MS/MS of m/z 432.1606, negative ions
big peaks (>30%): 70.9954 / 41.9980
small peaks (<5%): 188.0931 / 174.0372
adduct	[M-H]-
candidate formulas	C21H33ClFNOS2 (+0.6 ppm), C22H23N7OS (-1.4 ppm), C15H29F2N3O7S (-3.6 ppm); 79 CHNOPSFCl formulas within 5 ppm
formula	C22H23N7OS
fragments	41.9980 CNO-
diagnostic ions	41.9980 = cyanate
smiles	Cc1cc(C)n(-c2cc(NCCNC(=O)c3sc(-c4ccccc4)nc3C)ncn2)n1
instrument	Orbitrap ID-X
collision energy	NCE 60
